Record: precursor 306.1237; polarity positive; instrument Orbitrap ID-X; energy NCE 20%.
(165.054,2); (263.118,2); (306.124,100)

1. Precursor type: [M+H]+
2. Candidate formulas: C18H15N3O2 (0.0 ppm), C15H19ClF3N (+2.0 ppm), C13H16ClN7 (+2.8 ppm), C15H16FN3O3 (-3.8 ppm), C7H18ClF2N7O2 (-4.7 ppm); 19 CHNOPSFCl formulas within 5 ppm
3. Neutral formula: C18H15N3O2
4. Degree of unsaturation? 13
5. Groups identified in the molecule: amide, methoxy, benzene ring, pyrimidine
6. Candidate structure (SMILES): COc1ccc(-c2ccnc(-c3ccc(C(N)=O)cc3)n2)cc1
